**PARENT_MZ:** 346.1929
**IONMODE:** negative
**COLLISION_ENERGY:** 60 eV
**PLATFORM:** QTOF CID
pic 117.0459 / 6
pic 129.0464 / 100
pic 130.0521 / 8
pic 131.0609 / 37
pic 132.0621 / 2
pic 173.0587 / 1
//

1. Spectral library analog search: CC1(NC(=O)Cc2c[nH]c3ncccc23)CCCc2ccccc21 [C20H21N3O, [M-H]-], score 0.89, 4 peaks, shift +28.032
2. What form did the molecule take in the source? [M-H]-
3. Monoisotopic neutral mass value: 347.1998
4. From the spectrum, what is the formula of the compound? C22H25N3O
5. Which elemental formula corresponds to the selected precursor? C22H24N3O-
6. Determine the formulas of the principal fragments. 131.0609 C8H7N2-; 129.0464 C8H5N2-; 117.0459 C7H5N2-
7. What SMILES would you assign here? CC(C)c1ccc2c(c1)C(NC(=O)Cc1c[nH]c3ncccc13)CCC2
